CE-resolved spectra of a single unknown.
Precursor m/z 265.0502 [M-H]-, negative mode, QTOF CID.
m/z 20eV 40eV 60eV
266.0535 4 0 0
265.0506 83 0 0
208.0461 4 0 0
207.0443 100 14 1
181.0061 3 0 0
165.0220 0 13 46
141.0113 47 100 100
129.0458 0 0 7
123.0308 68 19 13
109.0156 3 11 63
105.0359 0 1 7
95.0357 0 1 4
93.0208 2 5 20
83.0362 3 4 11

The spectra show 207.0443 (C9H8ClN4-) as the strongest signal at low energy, with 141.0113 (C7H6ClO-) taking its place at high energy.
What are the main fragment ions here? 207.0443 C9H8ClN4-; 141.0113 C7H6ClO-; 123.0308 C4H3N4O-; 109.0156 C3HN4O-; 93.0208 C3HN4-; 83.0362 C2H3N4-. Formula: C11H11ClN4O2. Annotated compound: 2-(4-chloro-3-methylphenoxy)-N-(4H-1,2,4-triazol-3-yl)acetamide. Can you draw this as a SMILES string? Cc1cc(OCC(=O)Nc2nnc[nH]2)ccc1Cl.
